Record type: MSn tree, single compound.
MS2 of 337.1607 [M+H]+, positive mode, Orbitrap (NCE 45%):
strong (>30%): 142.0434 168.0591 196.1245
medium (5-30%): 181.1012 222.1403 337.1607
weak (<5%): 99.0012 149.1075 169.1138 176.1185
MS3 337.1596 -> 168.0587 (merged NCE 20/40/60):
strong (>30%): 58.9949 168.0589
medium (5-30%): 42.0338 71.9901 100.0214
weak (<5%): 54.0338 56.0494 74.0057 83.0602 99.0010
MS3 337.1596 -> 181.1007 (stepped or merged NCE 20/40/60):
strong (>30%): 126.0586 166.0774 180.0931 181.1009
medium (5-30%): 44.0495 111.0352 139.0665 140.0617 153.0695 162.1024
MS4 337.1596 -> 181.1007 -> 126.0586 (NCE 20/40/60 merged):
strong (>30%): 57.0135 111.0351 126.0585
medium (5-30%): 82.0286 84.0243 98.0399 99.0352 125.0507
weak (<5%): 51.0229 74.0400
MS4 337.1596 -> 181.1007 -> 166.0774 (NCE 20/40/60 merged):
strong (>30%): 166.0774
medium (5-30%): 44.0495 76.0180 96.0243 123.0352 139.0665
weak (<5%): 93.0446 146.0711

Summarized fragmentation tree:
C15H22FN6S+ -(C8H12FN3)-> C7H10N3S+
Proposed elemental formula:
C15H21FN6S
Structure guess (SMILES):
Cc1nnc(N2CCN(c3ncnc(C(C)(C)C)c3F)CC2)s1
